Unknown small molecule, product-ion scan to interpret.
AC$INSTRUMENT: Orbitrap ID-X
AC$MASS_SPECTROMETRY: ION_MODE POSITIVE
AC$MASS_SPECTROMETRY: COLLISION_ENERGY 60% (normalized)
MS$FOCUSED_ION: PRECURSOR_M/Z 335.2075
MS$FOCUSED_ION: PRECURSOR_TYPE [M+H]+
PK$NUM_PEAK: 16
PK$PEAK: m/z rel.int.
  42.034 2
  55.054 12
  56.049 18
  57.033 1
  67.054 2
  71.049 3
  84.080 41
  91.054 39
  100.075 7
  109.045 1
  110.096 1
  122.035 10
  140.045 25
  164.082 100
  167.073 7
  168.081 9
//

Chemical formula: C17H26N4O3. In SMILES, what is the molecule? O=C(Nc1cc2n(n1)CCCC2)N1CCC(OC2CCOC2)CC1.
